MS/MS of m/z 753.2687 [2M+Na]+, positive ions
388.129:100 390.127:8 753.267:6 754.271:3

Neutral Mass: 365.1394
Formula: C19H24ClNO4
Instrument: Bruker timsTOF Pro 2
Collision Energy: 20 eV
Ccs: 257.6
